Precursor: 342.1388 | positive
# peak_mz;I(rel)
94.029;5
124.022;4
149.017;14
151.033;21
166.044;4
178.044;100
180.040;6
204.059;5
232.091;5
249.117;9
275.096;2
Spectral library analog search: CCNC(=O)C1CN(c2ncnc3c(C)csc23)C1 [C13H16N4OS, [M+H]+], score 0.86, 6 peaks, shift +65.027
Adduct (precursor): [M+H]+
Which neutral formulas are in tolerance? C17H19N5OS (+1.4 ppm), C14H25F2NO2S2 (+6.0 ppm), C17H16FN5O2 (+8.0 ppm); 55 CHNOPSFCl formulas within 10 ppm
Best-fit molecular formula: C17H19N5OS
Functional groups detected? amide, piperidine, thiophene, pyrimidine
Name: N-(1-{6-methylthieno[2,3-d]pyrimidin-4-yl}piperidin-4-yl)-1H-pyrrole-2-carboxamide
Write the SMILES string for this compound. Cc1cc2c(N3CCC(NC(=O)c4ccc[nH]4)CC3)ncnc2s1
Instrument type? Bruker timsTOF Pro 2
Collision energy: 60 eV
Collision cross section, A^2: 186.3
